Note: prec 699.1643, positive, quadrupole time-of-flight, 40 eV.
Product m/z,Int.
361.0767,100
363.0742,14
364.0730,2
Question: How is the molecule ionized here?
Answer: [2M+Na]+
Question: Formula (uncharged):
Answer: C14H18N4O2S2
